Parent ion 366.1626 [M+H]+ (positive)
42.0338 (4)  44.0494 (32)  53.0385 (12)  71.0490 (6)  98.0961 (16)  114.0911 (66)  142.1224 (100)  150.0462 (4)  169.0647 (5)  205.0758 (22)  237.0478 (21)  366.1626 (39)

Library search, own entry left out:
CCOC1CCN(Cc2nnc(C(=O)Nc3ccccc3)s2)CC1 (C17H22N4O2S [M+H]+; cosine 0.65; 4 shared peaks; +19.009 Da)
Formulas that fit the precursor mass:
C20H25ClFNO2 (-1.3 ppm), C22H24NO2P (+2.3 ppm), C21H23N3OS (-2.4 ppm), C15H28ClN3O3S (+3.7 ppm); 34 CHNOPSFCl formulas within 5 ppm
Q: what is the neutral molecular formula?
C21H23N3OS
Any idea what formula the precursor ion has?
C21H24N3OS+
Peak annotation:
142.1224 C8H16NO+, 114.0911 C6H12NO+, 44.0494 C2H6N+
Output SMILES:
N#Cc1ccc2c(c1)N(CCCN1CCC(O)CC1)c1ccccc1S2
Compound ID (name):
periciazine
Instrument:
Orbitrap ID-X, MSn scans merged into one pseudo-MS2
CE:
stepped or merged NCE 20/30/40/45/60
